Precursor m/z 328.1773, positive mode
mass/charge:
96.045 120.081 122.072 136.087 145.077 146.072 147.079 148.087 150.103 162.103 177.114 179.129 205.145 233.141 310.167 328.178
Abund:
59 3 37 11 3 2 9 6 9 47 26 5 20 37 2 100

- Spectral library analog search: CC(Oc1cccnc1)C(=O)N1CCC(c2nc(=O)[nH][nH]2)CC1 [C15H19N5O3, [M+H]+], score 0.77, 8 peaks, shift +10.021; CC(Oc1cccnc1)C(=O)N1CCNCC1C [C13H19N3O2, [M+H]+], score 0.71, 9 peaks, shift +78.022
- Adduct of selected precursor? [M+H]+
- what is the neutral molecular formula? C17H21N5O2
- What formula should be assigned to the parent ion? C17H22N5O2+
- Determine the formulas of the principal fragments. 233.141 C12H17N4O+; 177.114 C9H13N4+; 162.103 C9H12N3+; 122.072 C6H8N3+; 96.045 C5H6NO+
- Moieties: amide, pyridine, piperidine, pyrimidine
- Structure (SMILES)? CC(Oc1cccnc1)C(=O)N1CCCC(c2ccnc(N)n2)C1
- Which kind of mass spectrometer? Bruker timsTOF Pro 2
- Energy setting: stepped 20/40/60 eV
- Collision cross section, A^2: 168.9
